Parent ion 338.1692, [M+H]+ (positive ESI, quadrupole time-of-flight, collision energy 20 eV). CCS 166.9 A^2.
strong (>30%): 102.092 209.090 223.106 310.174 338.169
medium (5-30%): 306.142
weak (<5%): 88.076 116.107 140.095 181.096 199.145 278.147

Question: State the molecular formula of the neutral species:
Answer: C14H22F3N3O3
Question: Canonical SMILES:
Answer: C(COC)N1CCCN(C2CCN(CC(F)(F)F)C2=O)CC1=O
